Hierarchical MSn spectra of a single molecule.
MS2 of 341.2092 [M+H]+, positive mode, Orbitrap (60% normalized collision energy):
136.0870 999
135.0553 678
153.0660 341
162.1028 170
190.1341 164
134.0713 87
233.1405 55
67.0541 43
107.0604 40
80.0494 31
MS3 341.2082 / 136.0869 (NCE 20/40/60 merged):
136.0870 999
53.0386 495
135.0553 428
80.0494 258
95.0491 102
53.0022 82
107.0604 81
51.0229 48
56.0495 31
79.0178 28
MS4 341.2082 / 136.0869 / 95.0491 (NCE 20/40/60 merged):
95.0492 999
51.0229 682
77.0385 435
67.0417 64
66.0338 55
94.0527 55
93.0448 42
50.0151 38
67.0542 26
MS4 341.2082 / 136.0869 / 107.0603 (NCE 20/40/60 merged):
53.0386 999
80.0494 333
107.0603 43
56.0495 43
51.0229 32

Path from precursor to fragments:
C18H25N6O+, minus C11H15N3O gives C7H10N3+, minus CH3N gives C6H7N2+
1. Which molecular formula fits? C18H24N6O
2. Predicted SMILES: CCc1cc(N2CCC(NC(=O)c3cc4n(n3)CCC4)CC2)ncn1
